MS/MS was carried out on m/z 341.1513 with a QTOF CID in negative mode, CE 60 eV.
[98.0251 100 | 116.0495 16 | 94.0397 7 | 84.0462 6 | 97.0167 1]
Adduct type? [M-H]-. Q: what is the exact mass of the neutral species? 342.1580. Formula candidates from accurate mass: C12H22N8O2S (-0.2 ppm), C11H24ClFN6O3 (+1.0 ppm), C19H22N2O4 (+1.8 ppm), C10H27N6O3PS (-5.0 ppm); 55 CHNOPSFCl formulas within 10 ppm. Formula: C19H22N2O4. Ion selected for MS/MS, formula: C19H21N2O4-. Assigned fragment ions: 116.0495 C8H6N-, 98.0251 C4H4NO2-, 84.0462 C4H6NO-. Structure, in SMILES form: COCc1ccccc1CNC(=O)C1CC(=O)N(Cc2ccco2)C1.
